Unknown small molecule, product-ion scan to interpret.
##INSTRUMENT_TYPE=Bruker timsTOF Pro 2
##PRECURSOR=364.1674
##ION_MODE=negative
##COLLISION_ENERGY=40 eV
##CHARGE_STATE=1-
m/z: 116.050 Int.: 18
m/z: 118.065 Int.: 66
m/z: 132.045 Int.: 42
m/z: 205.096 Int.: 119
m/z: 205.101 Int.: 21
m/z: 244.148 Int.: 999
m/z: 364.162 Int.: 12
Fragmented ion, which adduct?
[M-H]-
Q: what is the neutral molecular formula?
C21H23N3O3
2D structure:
N1C(=O)C(N2CCN(C(=O)c3ccc(O)cc3)CC2)CCc2ccccc21
